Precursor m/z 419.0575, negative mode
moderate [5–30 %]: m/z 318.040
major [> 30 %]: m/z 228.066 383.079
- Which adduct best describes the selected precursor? [M+Cl]-
- Candidate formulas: C20H17ClN2O4 (+1.1 ppm), C14H18F2O10 (+3.4 ppm), C11H23Cl2FN2O7 (+3.8 ppm), C14H12N10O2S (+4.1 ppm); 90 CHNOPSFCl formulas within 5 ppm
- Neutral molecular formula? C20H17ClN2O4
- What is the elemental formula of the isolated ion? C20H17Cl2N2O4-
- Proposed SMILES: COC(=O)C(Cc1cc(=O)[nH]c2ccccc12)NC(=O)c1ccc(Cl)cc1
- Which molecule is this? Rebamipide methyl ester
- Which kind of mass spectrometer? Orbitrap ID-X
- Energy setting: NCE 15
